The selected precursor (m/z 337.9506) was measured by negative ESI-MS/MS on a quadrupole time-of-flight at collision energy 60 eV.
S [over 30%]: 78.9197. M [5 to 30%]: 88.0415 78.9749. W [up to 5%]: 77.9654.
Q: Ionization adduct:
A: [M-H]-
Q: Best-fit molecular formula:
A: C10H11BrFNO4S
Q: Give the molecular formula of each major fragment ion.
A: 88.0415 C3H6NO2-; 78.9749 HNO2S-; 78.9197 Br-
Q: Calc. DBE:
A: 5
Q: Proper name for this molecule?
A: (2R)-2-[(2-bromo-5-fluorophenyl)methanesulfonamido]propanoic acid
Q: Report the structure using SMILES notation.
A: OC(=O)C(C)NS(=O)(=O)Cc1cc(F)ccc1Br
